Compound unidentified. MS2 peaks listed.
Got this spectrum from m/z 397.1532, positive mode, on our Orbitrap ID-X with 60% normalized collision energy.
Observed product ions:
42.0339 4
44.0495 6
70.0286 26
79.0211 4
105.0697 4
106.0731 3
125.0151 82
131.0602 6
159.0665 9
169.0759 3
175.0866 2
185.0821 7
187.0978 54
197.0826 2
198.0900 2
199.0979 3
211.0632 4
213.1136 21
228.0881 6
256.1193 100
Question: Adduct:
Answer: [M+H]+
Question: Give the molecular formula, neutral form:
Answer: C20H21ClN6O
Question: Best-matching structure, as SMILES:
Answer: c1(Cl)ccc(CNC(=O)NCCn2nc(-c3cnccn3)cc2C2CC2)cc1
